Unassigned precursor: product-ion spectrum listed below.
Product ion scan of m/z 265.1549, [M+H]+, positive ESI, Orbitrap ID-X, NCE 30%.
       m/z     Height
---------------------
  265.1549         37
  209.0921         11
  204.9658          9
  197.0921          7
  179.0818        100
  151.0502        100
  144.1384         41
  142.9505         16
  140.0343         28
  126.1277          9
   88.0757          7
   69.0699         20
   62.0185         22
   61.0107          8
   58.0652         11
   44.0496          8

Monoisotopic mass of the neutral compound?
264.1474
Parent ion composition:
C14H21N2O3+
Peak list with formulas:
179.0818 C9H11N2O2+; 151.0502 C7H7N2O2+; 144.1384 C8H18NO+
Peak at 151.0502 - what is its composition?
C7H7N2O2+
What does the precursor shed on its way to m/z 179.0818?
C5H10O
Elemental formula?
C14H20N2O3
IHD?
6
Notes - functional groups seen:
amide; phenol; pyridine
What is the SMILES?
CC(C)C1CN(C(=O)c2ncccc2O)CCCO1
